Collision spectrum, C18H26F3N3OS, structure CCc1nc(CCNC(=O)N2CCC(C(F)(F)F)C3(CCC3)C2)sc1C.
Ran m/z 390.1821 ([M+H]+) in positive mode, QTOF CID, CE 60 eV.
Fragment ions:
101.043	3
115.036	3
126.038	5
135.043	2
138.038	2
139.046	20
141.061	32
154.069	100
164.069	3
192.100	4
197.075	27
